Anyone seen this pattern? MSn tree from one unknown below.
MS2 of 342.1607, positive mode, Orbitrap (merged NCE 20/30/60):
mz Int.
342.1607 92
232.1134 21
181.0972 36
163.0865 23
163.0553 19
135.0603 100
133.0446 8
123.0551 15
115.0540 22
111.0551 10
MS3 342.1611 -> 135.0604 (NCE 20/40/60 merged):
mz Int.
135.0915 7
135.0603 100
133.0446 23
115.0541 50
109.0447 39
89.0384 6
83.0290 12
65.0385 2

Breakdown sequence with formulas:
C19H21FN3O2+ -(C10H13N3O2)-> C9H8F+
Adduct	[M+H]+
Formula	C19H20FN3O2
Smiles	c1(=O)ccc(C)nn1CC1CN(C(=O)C2(c3ccc(F)cc3)CC2)C1
